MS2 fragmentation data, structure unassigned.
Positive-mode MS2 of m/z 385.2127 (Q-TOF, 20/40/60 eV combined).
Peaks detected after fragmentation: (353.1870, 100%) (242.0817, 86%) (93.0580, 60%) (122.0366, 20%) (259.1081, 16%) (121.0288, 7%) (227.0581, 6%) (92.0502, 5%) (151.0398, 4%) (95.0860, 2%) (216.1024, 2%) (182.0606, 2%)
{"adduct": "[M+H]+", "fragments": "353.1870 C21H25N2O3+, 259.1081 C14H15N2O3+, 242.0817 C14H12NO3+, 122.0366 C7H6O2+, 93.0580 C6H7N+", "formula": "C22H28N2O4", "groups": "amide, methoxy, benzene ring, pyridine", "smiles": "C1(CNC(=O)c2ccc(OC)c(OCc3ccncc3)c2)(OC)CCCCC1"}
